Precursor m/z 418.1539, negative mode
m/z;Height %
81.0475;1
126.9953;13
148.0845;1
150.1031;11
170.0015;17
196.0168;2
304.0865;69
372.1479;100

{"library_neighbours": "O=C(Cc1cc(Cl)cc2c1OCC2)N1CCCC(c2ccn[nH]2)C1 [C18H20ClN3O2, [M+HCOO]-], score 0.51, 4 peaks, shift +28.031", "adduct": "[M+HCOO]-", "neutral_mass": "373.1557", "candidate_formulas": "C20H24ClN3O2 (0.0 ppm), C13H29ClFN5S2 (+5.4 ppm), C10H21F2N7O6 (+9.5 ppm); 72 CHNOPSFCl formulas within 10 ppm", "formula": "C20H24ClN3O2", "smiles": "O=C(c1cc(Cl)ccc1OC1CCCC1)N1CCCC(c2ccn[nH]2)C1", "instrument": "Bruker timsTOF Pro 2", "collision_energy": "stepped 20/40/60 eV", "ccs": "197.2"}
